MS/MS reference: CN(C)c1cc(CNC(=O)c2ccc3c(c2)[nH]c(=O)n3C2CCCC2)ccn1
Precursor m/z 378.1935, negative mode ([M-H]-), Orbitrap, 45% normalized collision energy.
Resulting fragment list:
#1 132.032[3%]
#2 133.040[24%] (C7H5N2O-)
#3 173.108[2%] (C11H13N2-)
#4 201.102[4%] (C12H13N2O-)
#5 294.098[4%] (C15H12N5O2-)
#6 309.122[8%] (C16H15N5O2-)
#7 310.130[100%] (C16H16N5O2-)
#8 350.197[4%] (C20H24N5O-)
#9 378.193[24%] (C21H24N5O2-)
